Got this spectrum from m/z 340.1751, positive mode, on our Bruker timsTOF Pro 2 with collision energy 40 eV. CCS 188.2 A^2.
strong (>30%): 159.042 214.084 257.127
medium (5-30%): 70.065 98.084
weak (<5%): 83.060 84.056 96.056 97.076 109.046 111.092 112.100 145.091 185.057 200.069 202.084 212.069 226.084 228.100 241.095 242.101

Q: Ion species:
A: [M+H]+
Q: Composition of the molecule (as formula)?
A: C16H20F3N5
Q: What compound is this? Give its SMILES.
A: Cn1nncc1CN1CCN(Cc2ccc(C(F)(F)F)cc2)CC1
